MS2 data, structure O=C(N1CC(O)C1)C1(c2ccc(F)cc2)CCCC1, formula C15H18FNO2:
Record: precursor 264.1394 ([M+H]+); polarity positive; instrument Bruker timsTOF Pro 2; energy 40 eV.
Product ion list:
mz: [67.055,95.049,100.040,102.055,109.045,123.024,135.061,140.108,163.092]
intensity: [2,3,6,2,100,4,3,2,18]
ion: ["C5H7+","C6H7O+","C4H6NO2+","C4H8NO2+","C7H6F+",null,"C9H8F+","C8H14NO+","C11H12F+"]
CCS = 158.1
